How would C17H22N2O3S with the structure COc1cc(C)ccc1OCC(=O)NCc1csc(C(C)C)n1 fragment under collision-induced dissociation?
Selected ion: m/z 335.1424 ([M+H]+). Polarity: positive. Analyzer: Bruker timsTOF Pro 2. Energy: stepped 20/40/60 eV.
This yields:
ProductMz | 70.9960 | 135.0447 | 136.0524 | 140.0534 | 155.0645 | 167.0406 | 198.0826 | 277.1139 | 290.1216 | 335.1431
Relative | 16 | 5 | 14 | 100 | 12 | 5 | 4 | 4 | 3 | 82
Ion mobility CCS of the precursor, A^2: 181.9
